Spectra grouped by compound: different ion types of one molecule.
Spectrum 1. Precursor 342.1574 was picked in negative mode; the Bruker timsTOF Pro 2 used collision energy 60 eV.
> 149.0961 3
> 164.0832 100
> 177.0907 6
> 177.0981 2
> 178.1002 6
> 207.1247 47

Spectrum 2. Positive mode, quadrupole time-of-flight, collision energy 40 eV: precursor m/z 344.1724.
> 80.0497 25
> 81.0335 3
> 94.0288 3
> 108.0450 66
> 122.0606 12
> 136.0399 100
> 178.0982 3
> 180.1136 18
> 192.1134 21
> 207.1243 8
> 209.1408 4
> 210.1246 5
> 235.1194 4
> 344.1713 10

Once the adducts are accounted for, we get 343.1647 from 342.1574 as [M-H]-, 343.1651 from 344.1724 as [M+H]+.
Formula: C17H21N5O3
Fragments: from the [M-H]- precursor, 207.1247 C10H15N4O-, 178.1002 C9H12N3O-, 164.0832 C8H10N3O-
Smiles: CN(C)c1nc(O)cc(C2CCN(C(=O)c3ncoc3C3CC3)C2)n1
